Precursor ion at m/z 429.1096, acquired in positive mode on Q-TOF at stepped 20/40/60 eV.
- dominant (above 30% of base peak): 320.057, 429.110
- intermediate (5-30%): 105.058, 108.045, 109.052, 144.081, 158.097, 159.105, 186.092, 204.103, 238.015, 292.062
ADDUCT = [M+H]+
PRECURSOR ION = C19H20F3N2O4S+
FORMULA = C19H19F3N2O4S
RDBE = 10
GROUPS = amide; phenol; aniline nitrogen; benzene ring; piperidine; trifluoromethyl
SMILES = O=C(Nc1ccc(O)cc1)C1CCN(c2ccccc2S(=O)(=O)C(F)(F)F)CC1
